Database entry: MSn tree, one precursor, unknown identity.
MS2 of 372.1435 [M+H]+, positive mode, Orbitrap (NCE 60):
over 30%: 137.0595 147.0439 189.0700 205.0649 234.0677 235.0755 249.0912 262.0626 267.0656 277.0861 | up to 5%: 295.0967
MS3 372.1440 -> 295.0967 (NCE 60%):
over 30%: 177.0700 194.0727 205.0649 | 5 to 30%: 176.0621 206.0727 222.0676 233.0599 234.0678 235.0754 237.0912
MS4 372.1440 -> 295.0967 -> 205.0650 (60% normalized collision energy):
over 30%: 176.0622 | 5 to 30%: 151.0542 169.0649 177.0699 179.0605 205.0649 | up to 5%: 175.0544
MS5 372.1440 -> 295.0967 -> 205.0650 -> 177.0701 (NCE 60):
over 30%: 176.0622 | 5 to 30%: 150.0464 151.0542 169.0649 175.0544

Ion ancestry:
C20H22NO6+ -(C2H7NO2)-> C18H15O4+ -(C3H6O3)-> C15H9O+ -(CO)-> C14H9+
1. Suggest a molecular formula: C20H21NO6
2. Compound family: Organoheterocyclic compounds / Tetrahydroisoquinolines
3. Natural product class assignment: Alkaloids > Tyrosine alkaloids
4. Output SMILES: COc1cc2c(cc1O)C1(Cc3ccc4c(c3C1O)OCO4)[N+](C)([O-])CC2
5. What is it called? Fumaritine N-oxide
